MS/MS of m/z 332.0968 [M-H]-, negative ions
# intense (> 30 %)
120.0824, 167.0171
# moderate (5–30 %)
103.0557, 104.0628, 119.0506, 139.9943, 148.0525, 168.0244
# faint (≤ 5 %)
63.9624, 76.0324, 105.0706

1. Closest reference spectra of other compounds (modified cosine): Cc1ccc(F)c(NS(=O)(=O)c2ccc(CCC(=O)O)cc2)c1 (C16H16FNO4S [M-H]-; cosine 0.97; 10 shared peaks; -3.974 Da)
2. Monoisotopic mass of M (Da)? 333.1035
3. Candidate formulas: C17H19NO4S (+1.8 ppm), C12H14F3N5O3 (-2.4 ppm), C21H11N5 (+7.9 ppm), C13H21ClN3O3P (+9.5 ppm); 69 CHNOPSFCl formulas within 10 ppm
4. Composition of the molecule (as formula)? C17H19NO4S
5. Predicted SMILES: Cc1cccc(N(C)S(=O)(=O)c2ccc(CCC(=O)O)cc2)c1
6. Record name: 3-{4-[methyl(3-methylphenyl)sulfamoyl]phenyl}propanoic acid
7. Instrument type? Bruker timsTOF Pro 2
8. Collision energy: 40 eV
9. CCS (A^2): 173.0
